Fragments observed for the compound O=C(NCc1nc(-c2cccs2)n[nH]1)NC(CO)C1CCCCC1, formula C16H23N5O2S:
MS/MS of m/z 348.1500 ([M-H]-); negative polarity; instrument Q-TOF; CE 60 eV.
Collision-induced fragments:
94.9960:5 135.0142:9 150.0123:3[C6H4N3S-] 163.0208:90 179.0397:100[C7H7N4S-]
CCS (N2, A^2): 186.1
